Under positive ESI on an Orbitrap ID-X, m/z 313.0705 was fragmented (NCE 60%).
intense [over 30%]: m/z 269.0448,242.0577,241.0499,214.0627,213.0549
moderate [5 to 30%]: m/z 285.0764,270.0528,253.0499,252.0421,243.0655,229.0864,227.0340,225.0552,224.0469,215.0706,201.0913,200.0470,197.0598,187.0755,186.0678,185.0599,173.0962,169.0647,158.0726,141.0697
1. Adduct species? [M+H]+
2. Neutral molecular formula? C17H12O6
3. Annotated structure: COc1cc2c(c3oc(=O)c4c(c13)CCC4=O)C1C=COC1O2
4. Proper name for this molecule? AFLATOXIN B1
5. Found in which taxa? Homo sapiens
